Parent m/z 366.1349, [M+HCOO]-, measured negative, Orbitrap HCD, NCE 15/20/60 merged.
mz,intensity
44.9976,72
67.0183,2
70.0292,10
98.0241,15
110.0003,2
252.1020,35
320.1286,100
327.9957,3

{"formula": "C20H19NO3", "smiles": "CC(O)(CNC(=O)c1ccc(-c2ccccc2)cc1)c1ccco1"}
